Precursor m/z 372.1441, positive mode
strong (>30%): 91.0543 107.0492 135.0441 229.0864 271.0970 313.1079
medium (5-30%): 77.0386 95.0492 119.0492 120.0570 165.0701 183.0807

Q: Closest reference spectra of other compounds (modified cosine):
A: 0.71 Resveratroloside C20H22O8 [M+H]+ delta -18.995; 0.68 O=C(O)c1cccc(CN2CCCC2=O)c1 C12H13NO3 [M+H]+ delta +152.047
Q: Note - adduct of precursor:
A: [M+NH4]+
Q: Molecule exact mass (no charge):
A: 354.1103
Q: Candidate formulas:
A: C20H18O6 (-0.2 ppm), C14H19N4O5P (+2.7 ppm), C19H13F3N4 (+2.9 ppm); 52 CHNOPSFCl formulas within 5 ppm
Q: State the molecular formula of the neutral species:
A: C20H18O6
Q: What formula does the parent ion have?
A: C20H22NO6+
Q: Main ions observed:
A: 313.1079 C18H17O5+, 271.0970 C16H15O4+, 135.0441 C8H7O2+, 107.0492 C7H7O+, 91.0543 C7H7+
Q: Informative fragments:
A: 91.0543 = benzyl/tropylium, 77.0386 = phenyl
Q: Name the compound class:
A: Stilbenes
Q: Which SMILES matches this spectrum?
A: CC(=O)Oc1ccc(C=Cc2cc(OC(C)=O)cc(OC(C)=O)c2)cc1
Q: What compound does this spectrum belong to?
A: triacetylresveratrol
Q: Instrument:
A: Orbitrap ID-X, MSn scans merged into one pseudo-MS2
Q: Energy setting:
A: merged NCE 15/20/40/60
